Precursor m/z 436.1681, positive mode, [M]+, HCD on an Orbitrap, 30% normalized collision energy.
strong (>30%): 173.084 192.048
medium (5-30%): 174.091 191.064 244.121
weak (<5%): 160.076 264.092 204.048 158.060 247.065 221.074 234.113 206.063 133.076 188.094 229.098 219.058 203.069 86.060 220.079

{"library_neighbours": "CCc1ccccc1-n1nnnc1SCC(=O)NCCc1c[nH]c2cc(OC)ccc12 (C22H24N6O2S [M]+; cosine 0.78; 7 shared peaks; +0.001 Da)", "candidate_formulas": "C14H32Cl2FN6O2P (+0.2 ppm), C22H24N6O2S (+1.2 ppm), C18H29FN2O7S (+1.6 ppm), C19H22F6N4O (-2.6 ppm), C24H30F2OS2 (-4.5 ppm); 99 CHNOPSFCl formulas within 5 ppm", "formula": "C22H24N6O2S", "precursor_ion": "C22H24N6O2S+", "class": "Azoles / Tetrazoles", "smiles": "COc1ccc2c(CCNC(=O)C(C)Sc3nnnn3-c3cccc(C)c3)c[nH]c2c1"}
